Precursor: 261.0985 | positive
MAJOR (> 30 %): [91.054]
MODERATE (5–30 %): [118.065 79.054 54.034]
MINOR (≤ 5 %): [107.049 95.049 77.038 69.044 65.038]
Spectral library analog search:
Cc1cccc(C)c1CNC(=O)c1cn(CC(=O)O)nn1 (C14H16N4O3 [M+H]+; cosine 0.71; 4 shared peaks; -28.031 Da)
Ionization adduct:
[M+H]+
Candidate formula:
C12H12N4O3
Assign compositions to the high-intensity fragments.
118.065 C8H8N+; 91.054 C7H7+; 79.054 C6H7+; 54.034 C3H4N+
Double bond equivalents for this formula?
9
What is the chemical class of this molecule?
Allyl-type 1,3-dipolar organic compounds / Organic nitro compounds
Elucidated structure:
O=C(Cn1ccnc1[N+](=O)[O-])NCc1ccccc1
Name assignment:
Benznidazole
Instrument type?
Orbitrap ID-X
CE:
60% (normalized)
